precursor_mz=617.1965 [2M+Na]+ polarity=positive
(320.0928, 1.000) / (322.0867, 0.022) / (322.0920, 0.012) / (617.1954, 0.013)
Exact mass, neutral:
297.1035
Provide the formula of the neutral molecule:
C14H19NO4S
Fragment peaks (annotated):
320.0928 C14H19NNaO4S+
Instrument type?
Bruker timsTOF Pro 2
Collision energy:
20 eV
CCS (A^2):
246.5
